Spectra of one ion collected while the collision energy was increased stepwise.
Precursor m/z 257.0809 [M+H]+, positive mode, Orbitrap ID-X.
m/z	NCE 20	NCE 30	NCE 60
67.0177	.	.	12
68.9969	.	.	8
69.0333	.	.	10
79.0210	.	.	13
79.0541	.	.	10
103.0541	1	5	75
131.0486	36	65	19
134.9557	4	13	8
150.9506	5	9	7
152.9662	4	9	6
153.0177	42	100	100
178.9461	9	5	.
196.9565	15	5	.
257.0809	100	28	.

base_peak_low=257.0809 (C15H13O4+); base_peak_high=153.0177 (C7H5O4+)
Fragments: 153.0177 C7H5O4+, 131.0486 C9H7O+, 103.0541 C8H7+, 79.0541 C6H7+
Formula: C15H12O4
Np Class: Shikimates and Phenylpropanoids > Flavonoids > Chalcones
Smiles: O=C(C=Cc1ccccc1)c1c(O)cc(O)cc1O
Name: Pinocembrin chalcone
Reported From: Populus szechuanica, Populus laurifolia and others
